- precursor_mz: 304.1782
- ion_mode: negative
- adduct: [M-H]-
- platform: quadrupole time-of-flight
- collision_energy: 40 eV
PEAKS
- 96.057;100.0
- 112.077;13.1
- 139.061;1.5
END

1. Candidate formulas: C15H23N5O2 (+1.0 ppm), C10H24ClN9 (+3.8 ppm), C14H27NO6 (+5.4 ppm), C15H28FNO2S (+9.8 ppm); 10 CHNOPSFCl formulas within 10 ppm
2. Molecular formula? C15H23N5O2
3. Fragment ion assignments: 112.077 C6H10NO-, 96.057 C4H6N3-
4. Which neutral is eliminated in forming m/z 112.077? C9H12N4O
5. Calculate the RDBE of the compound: 7
6. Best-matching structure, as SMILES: Cc1n[nH]c(CC(=O)NC2CC(NC(=O)C3CCCC3)C2)n1
7. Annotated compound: N-[(1r,3r)-3-[2-(3-methyl-1H-1,2,4-triazol-5-yl)acetamido]cyclobutyl]cyclopentanecarboxamide
